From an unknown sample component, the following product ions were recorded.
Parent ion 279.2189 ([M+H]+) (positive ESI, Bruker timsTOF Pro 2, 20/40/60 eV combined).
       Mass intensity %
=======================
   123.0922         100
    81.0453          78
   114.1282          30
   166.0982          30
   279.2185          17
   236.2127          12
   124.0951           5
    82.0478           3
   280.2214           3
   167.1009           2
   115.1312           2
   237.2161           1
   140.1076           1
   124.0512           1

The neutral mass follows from [M+H]+ as 279.2189 - 1.0073 = 278.2116 Da.
Entry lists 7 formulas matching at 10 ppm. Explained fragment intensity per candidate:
C12H27FN4O2 -0.6 ppm, 11%
C13H31N2O2P -2.5 ppm, 11%
C14H31ClN2O -3.1 ppm, 11%
C15H26N4O +3.5 ppm, 94%
C8H23FN10 +9.0 ppm, 11%
Since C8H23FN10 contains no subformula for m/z 166.0982, and C15H26N4O yields C8H12N3O+, the latter is preferred.
The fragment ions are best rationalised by C15H26N4O (delta +3.5 ppm, RDBE 5).
Consistent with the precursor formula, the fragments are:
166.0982 C8H12N3O+, loss of C7H15N
123.0922 C7H11N2+, loss of C8H16N2O
114.1282 C7H16N+, loss of C8H11N3O
81.0453 C4H5N2+, loss of C11H22N2O
Matched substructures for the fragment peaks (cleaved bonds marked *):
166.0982 *C(=O)NCc1ccn(C(C)C)n1
123.0922 *Cc1ccn(C(C)C)n1
114.1282 *N1CC(CC)(CC)C1
81.0453 *Cc1ccn(*)n1
Best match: 3,3-diethyl-N-{[1-(propan-2-yl)-1H-pyrazol-3-yl]methyl}azetidine-1-carboxamide (C15H26N4O), SMILES CCC1(CC)CN(C(=O)NCc2ccn(C(C)C)n2)C1
Isomers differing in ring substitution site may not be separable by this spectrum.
